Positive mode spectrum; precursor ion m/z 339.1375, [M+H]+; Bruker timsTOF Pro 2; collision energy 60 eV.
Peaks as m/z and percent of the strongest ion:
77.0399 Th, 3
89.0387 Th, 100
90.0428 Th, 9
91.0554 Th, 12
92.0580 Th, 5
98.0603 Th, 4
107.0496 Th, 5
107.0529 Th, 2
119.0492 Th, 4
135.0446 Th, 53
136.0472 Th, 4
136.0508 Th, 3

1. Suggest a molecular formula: C16H22N2O4S
2. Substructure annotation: amide, alcohol, sulfonamide, benzene ring, piperidine
3. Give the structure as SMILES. O=C(c1cccc(CO)c1)N1CCCC(N2CCCS2(=O)=O)C1
